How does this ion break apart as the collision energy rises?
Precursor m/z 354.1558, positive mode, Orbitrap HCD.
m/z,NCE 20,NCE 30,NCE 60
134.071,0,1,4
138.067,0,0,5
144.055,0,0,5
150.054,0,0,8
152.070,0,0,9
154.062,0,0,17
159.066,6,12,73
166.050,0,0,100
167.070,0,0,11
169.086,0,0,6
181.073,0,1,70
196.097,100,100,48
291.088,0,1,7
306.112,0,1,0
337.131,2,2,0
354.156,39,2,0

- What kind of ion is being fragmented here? [M+H]+
- Empirical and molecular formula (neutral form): C18H19N5O3
- Write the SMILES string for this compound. COc1cc(OC)c(C2N=C(N)Nc3nc4ccccc4n32)cc1OC
